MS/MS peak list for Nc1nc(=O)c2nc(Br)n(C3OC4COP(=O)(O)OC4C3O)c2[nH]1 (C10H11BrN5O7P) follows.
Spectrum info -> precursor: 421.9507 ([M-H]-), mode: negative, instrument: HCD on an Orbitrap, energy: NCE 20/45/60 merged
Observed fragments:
low abundance, <5% at m/z 184.9467 [C4H2BrN4-],192.9899,323.9718.
less abundant, 5-30% at m/z 78.9185 [Br-],96.9692 [H2O4P-],185.9305,203.9410,210.9256 [C5BrN4O-].
abundant, >30% at m/z 78.9586 [O3P-],227.9521 [C5H3BrN5O-],421.9491 [C10H10BrN5O7P-].
